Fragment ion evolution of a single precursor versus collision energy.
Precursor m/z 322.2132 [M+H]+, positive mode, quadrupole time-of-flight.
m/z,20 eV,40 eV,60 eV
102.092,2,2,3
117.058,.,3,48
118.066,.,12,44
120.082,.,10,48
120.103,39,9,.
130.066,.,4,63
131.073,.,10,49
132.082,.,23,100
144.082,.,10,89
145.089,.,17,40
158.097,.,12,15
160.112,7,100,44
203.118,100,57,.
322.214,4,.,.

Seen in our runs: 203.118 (C12H15N2O+) tops the low-energy scan, 132.082 (C9H10N+) tops the high-energy scan.
fragments	203.118 C12H15N2O+, 160.112 C11H14N+, 158.097 C11H12N+, 145.089 C10H11N+, 144.082 C10H10N+, 132.082 C9H10N+, 131.073 C9H9N+, 130.066 C9H8N+
formula	C17H27N3O3
smiles	COCCC(CO)NC(=O)NCC1CCN(C)c2ccccc21
